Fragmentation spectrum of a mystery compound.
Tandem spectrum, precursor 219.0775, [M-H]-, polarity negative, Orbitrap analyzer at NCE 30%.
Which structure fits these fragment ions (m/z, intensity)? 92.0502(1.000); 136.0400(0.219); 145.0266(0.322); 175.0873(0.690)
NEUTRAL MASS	220.0848
FORMULA	C11H12N2O3
SMILES	O=C(Nc1ccc(C(=O)O)cc1)NC1CC1
NAME	4-[(cyclopropylcarbamoyl)amino]benzoic acid
